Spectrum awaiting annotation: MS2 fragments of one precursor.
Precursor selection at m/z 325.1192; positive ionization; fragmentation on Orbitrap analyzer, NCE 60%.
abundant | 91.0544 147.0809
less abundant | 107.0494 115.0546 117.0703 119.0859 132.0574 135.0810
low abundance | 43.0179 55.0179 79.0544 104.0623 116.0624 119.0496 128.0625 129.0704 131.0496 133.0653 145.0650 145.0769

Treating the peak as [M+H]+ leaves a neutral of 325.1192 - 1.0073 = 324.1119 Da.
5 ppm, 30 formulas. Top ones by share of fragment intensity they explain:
C15H17FN2O5 -0.7 ppm, 100%
C11H16N8O2S +0.7 ppm, 100%
C18H16N2O4 +2.8 ppm, 100%
C16H18F2N2OS +3.5 ppm, 100%
C16H13FN6O -4.8 ppm, 100%
Parsimony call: C18H16N2O4 (+2.8 ppm, RDBE 12) beats C15H17FN2O5, which covers the fragments equally but needs more heteroatom kinds.
Given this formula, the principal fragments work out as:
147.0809 C10H11O+, loss of C8H6N2O3
135.0810 C9H11O+, loss of C9H6N2O3
132.0574 C9H8O+, loss of C9H9N2O3
119.0859 C9H11+, loss of C9H6N2O4
117.0703 C9H9+, loss of C9H8N2O4
115.0546 C9H7+, loss of C9H10N2O4
107.0494 C7H7O+, loss of C11H10N2O3
91.0544 C7H7+, loss of C11H10N2O4
Which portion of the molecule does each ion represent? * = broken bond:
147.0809 *C1(c2ccc(OC)cc2)CC1
135.0810 *Oc1ccc(C2(*)CC2)cc1
132.0574 *Oc1ccc(C2(*)CC2)cc1
119.0859 *c1ccc(C2(*)CC2)cc1
This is N-[3-(FURAN-2-YL)-1,2-OXAZOL-5-YL]-1-(4-METHOXYPHENYL)CYCLOPROPANE-1-CARBOXAMIDE (C18H16N2O4): COc1ccc(C2(C(=O)Nc3cc(-c4ccco4)no3)CC2)cc1
